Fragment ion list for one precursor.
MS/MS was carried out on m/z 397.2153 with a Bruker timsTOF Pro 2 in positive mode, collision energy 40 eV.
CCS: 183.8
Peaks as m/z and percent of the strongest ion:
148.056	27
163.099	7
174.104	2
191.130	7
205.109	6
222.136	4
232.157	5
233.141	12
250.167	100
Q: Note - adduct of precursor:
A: [M+H]+
Q: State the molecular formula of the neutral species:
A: C21H25FN6O
Q: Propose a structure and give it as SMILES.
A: CNC(=O)c1nc(C)c(C)c(N2CCC(NCc3cc4c(F)cccc4[nH]3)C2)n1
Q: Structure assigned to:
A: 4-[(3R)-3-{[(4-fluoro-1H-indol-2-yl)methyl]amino}pyrrolidin-1-yl]-N,5,6-trimethylpyrimidine-2-carboxamide
